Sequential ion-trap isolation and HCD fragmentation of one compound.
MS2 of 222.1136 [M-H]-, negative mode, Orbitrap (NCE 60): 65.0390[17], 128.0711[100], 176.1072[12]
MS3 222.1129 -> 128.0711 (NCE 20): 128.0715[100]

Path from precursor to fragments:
C12H16NO3- -(C6H6O)-> C6H10NO2-
- Formula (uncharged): C12H17NO3
- SMILES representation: O=C(O)C1CCCCN1C(=O)C1CC=CC1
